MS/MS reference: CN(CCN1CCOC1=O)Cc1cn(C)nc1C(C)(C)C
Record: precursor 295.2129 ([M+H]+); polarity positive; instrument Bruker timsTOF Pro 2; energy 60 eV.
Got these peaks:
DOMINANT: 97.0765 [C5H9N2+] 109.0765 [C6H9N2+] 151.1237 [C9H15N2+]
INTERMEDIATE: 94.0659 [C6H8N+] 121.0765 [C7H9N2+] 123.0920 [C7H11N2+] 135.0923 [C8H11N2+] 136.0996 [C8H12N2+]
MINOR: 80.0499 [C5H6N+] 82.0655 [C5H8N+] 108.0811 [C7H10N+]
CCS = 172.1
